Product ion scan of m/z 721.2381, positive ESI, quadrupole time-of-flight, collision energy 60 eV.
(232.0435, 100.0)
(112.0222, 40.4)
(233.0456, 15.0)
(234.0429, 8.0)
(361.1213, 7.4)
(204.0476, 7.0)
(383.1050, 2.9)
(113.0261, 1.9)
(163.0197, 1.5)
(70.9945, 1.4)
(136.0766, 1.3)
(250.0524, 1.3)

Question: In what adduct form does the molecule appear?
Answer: [2M+H]+
Question: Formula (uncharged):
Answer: C18H20N2O4S
Question: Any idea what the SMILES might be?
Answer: Cc1nc(COc2cccc(C(=O)N3CCCC(C(=O)O)C3)c2)cs1
